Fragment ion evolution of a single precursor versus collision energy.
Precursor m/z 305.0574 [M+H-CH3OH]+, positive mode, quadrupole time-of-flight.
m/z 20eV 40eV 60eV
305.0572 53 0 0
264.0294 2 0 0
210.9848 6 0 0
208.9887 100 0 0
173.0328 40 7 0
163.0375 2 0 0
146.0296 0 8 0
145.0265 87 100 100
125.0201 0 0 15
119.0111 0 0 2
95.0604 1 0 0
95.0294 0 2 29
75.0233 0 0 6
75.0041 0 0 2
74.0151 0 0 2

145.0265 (C7H4F3+) becomes the base peak at high energy, while 208.9887 (C7H4F3O2S+) holds that role at low energy.
Q: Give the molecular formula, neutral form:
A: C13H15F3N2O3S
Q: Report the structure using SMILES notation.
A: COCCN(CCC#N)S(=O)(=O)c1ccc(C(F)(F)F)cc1
